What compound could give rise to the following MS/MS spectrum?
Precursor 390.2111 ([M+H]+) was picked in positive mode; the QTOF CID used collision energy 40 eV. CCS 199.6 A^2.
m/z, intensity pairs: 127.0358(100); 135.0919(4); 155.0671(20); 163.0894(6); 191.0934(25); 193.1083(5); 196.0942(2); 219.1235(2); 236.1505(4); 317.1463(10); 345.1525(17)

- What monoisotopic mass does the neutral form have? 389.2027
- Ion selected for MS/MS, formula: C20H26F2N5O+
- Which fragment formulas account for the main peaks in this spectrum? 345.1525 C18H19F2N4O+, 193.1083 C9H13N4O+, 191.0934 C9H11N4O+, 155.0671 C9H9F2+, 127.0358 C7H5F2+
- m/z 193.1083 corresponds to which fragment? C9H13N4O+
- In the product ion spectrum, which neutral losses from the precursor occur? C2H7N (dimethylamine or ethylamine) to 345.1525
- Provide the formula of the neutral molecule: C20H25F2N5O
- What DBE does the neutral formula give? 10
- Predicted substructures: amide; tertiary amine; aniline nitrogen; benzene ring; piperazine; aryl fluoride
- Connectivity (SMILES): c1(N2CCN(C(CC)c3ccc(F)cc3F)CC2)ccc(C(=O)N(C)C)nn1
